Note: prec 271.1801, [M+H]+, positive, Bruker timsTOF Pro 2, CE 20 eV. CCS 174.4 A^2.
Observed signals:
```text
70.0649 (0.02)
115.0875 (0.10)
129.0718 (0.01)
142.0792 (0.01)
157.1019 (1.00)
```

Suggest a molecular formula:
C17H22N2O
Identify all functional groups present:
amide; secondary amine; benzene ring
What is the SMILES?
C(NC1CC1)C(=O)NC1CC2CCCc3cccc1c32
Compound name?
N-(1,2,2a,3,4,5-hexahydroacenaphthylen-1-yl)-2-(cyclopropylamino)acetamide
